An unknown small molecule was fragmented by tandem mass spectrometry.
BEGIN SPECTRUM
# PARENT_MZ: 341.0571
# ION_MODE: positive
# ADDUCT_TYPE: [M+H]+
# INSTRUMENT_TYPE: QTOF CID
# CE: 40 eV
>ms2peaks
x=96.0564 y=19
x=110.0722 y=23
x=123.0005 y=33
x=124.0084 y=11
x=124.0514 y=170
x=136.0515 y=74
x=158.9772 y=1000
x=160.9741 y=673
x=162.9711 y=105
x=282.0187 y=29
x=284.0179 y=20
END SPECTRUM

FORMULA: C14H14Cl2N4O2
GROUPS: amide, benzene ring, pyrazole, aryl chloride
SMILES: CN(Cc1ccc(Cl)cc1Cl)C(=O)C(=O)Nc1ccn(C)n1
